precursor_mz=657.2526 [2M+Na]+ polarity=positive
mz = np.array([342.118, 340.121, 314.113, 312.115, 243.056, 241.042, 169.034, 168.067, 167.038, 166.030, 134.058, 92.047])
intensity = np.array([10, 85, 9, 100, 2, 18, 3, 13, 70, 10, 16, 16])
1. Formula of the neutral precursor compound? C15H19N5OS
2. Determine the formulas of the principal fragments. 340.121 C15H19N5NaOS+; 134.058 C6H9NNaO+; 92.047 C4H7NNa+
3. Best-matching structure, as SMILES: Cc1ccc(-n2nnnc2SCC(=O)N2CCCC2)cc1C
4. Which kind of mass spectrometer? Bruker timsTOF Pro 2
5. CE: 40 eV
6. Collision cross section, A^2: 258.0
